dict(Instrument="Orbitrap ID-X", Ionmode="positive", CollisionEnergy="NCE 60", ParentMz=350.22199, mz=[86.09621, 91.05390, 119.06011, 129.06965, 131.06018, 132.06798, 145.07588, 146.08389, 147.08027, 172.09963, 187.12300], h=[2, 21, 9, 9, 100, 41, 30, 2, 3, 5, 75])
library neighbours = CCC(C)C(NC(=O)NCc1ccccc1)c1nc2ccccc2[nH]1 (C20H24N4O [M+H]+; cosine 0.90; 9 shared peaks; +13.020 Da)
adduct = [M+H]+
candidate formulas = C12H25F2N9O (-0.9 ppm), C22H27N3O (-2.0 ppm), C16H32ClN3O3 (+4.3 ppm); 10 CHNOPSFCl formulas within 5 ppm
formula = C22H27N3O
precursor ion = C22H28N3O+
fragments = 187.12300 C12H15N2+, 145.07588 C9H9N2+, 132.06798 C8H8N2+, 131.06018 C8H7N2+, 91.05390 C7H7+
groups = amide; benzene ring; imidazole
smiles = CC(C)CC(NC(=O)CCCc1ccccc1)c1nc2ccccc2[nH]1
